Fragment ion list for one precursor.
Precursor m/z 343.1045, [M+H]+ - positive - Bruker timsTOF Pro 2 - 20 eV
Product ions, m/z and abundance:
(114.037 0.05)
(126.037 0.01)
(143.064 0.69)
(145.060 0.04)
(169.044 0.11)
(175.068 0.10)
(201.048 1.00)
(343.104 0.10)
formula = C14H16F2N4O2S
groups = urea; pyridine; thiazole
smiles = CC(CNC(=O)Nc1cccc(OCC(F)F)n1)c1nccs1
